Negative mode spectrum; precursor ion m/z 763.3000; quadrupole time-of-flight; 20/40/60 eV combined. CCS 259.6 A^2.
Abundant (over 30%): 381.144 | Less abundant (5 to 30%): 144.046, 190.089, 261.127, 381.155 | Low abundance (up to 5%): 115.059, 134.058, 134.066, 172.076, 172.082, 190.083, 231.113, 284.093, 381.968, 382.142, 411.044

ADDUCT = [2M-H]-
NEUTRAL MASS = 382.1529
FORMULA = C21H22N2O5
PRECURSOR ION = C42H43N4O10-
GROUPS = amide; phenol; benzene ring; pyrrolidine
SMILES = O=C(Nc1ccc2c(c1)OCCCO2)C1CCCN1C(=O)c1ccccc1O
NAME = N-(3,4-dihydro-2H-1,5-benzodioxepin-7-yl)-1-(2-hydroxybenzoyl)pyrrolidine-2-carboxamide
